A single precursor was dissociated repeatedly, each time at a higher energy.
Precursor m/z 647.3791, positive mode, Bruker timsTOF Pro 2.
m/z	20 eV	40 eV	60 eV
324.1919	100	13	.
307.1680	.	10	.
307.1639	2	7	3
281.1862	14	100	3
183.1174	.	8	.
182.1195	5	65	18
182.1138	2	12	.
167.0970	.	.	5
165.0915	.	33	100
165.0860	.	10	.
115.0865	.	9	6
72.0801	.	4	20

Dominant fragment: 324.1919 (C16H26N3O4+) at low energy, 165.0915 (C10H13O2+) at high energy.
Ion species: [2M+H]+
What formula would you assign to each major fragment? 324.1919 C16H26N3O4+, 281.1862 C15H25N2O3+, 182.1195 C10H16NO2+, 165.0915 C10H13O2+, 72.0801 C4H10N+
Give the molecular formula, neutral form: C16H25N3O4
Can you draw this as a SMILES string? COc1ccc(CCNC(=O)C(NC(N)=O)C(C)C)cc1OC
